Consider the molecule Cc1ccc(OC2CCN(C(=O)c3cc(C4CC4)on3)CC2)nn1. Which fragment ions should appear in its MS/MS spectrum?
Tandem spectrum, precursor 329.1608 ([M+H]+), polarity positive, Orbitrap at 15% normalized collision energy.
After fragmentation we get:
+ ≤ 5 %: 67.054, 153.066, 329.161. ++ 5–30 %: 110.060, 111.055, 165.066. +++ > 30 %: 219.113.
